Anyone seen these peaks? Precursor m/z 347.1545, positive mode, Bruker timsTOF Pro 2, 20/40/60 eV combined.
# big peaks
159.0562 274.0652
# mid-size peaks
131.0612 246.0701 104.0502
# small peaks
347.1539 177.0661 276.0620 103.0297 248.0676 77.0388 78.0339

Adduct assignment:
[M+H]+
Formula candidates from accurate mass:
C15H27N2O3PS (-2.2 ppm), C17H22N4O2S (+2.5 ppm), C16H27Cl2F3 (+8.8 ppm), C13H26Cl2F2N4 (-8.8 ppm); 69 CHNOPSFCl formulas within 10 ppm
Proposed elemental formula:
C17H22N4O2S
Structure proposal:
CC(CC)NC(=O)C1CSCN1C(=O)c1cn2c(C)cccc2n1
